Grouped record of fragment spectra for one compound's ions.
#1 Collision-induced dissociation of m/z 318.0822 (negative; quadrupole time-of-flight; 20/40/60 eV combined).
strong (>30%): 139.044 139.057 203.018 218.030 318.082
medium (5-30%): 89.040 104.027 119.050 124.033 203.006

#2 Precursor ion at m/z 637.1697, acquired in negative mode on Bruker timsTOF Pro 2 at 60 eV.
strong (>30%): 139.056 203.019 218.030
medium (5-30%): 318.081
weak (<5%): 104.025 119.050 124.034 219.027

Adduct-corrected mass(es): 319.0895 from 318.0822 as [M-H]-, 319.0885 from 637.1697 as [2M-H]-.
Question: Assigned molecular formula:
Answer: C13H18FNO5S
Question: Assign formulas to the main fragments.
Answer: from the [M-H]- precursor, 218.030 C8H9FNO3S-; 203.018 C8H8FO3S-; 139.057 C8H8FO-; 124.033 C7H5FO-; 119.050 C8H7O-
Question: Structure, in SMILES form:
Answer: c1(OC)ccc(S(=O)(=O)NC(C(=O)O)C(C)C)c(C)c1F
